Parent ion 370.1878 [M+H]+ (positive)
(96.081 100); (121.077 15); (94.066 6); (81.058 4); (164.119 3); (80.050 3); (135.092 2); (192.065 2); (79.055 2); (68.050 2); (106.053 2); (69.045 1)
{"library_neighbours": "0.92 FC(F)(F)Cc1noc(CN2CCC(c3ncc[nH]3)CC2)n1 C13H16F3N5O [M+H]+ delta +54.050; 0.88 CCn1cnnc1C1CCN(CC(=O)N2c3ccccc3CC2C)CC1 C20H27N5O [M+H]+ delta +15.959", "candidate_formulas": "C19H23N5O3 (+1.2 ppm), C13H24N9O2P (+4.0 ppm), C19H23F4N3 (-6.2 ppm), C16H33ClNO4P (-8.3 ppm), C14H21F2N9O (-8.6 ppm); 52 CHNOPSFCl formulas within 10 ppm", "formula": "C19H23N5O3", "groups": "methoxy; tertiary amine; benzene ring; piperidine; imidazole; pyrimidine", "smiles": "c1c[nH]c(C2CCN(Cc3nc4cc(OC)c(OC)cc4c(=O)[nH]3)CC2)n1", "instrument": "Bruker timsTOF Pro 2", "collision_energy": "60 eV", "ccs": "190.4"}
